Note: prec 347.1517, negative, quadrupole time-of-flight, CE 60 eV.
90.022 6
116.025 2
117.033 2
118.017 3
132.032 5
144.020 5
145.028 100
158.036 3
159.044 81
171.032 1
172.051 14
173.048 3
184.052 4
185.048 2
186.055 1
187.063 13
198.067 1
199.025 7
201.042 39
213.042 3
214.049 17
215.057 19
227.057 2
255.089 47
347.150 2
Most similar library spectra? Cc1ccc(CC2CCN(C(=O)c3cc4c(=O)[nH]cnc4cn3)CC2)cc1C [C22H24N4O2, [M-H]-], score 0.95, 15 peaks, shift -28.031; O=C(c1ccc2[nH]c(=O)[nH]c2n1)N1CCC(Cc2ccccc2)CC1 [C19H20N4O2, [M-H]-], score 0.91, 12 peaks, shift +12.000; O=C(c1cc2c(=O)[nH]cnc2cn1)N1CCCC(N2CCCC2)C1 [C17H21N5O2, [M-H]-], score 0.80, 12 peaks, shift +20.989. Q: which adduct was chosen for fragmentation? [M-H]-. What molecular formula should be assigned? C20H20N4O2. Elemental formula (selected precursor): C20H19N4O2-. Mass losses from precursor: C7H8 (toluene) to 255.089. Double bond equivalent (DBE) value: 13. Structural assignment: O=C(c1cc2c(=O)[nH]cnc2cn1)N1CCC(Cc2ccccc2)CC1.
